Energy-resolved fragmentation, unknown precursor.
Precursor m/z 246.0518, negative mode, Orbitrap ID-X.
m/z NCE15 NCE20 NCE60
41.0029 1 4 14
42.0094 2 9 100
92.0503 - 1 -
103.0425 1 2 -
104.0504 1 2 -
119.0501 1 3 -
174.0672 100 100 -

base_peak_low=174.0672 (C9H8N3O-); base_peak_high=42.0094 (N3-)
ADDUCT: [M-H]-
FRAGMENTS: 174.0672 C9H8N3O-; 42.0094 N3-; 41.0029 C2HO-
FORMULA: C11H9N3O4
SMILES: c1cc(CN=[N+]=[N-])cc(C(O)=CC(=O)C(=O)O)c1
NAME: HIV-1 Integrase Inhibitor
